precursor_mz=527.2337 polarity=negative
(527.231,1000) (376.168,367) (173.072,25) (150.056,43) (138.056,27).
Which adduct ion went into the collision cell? [M-H]-. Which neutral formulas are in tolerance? C27H36N4O5S (+0.6 ppm), C18H36ClF2N10O2P (-1.4 ppm), C30H32F4N2O2 (+1.9 ppm), C26H39Cl2FN4O2 (-4.6 ppm); 166 CHNOPSFCl formulas within 5 ppm. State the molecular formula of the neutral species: C27H36N4O5S. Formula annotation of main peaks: 376.168 C22H22N3O3-; 150.056 C8H8NO2-. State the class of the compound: Indolecarboxylic acids and derivatives. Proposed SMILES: CCS(=O)(=O)N1CCC(C(C)n2c(C)c(C(=O)NCc3c(OC)cc(C)[nH]c3=O)c3ccccc32)CC1. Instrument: Orbitrap ID-X. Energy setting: NCE 20.
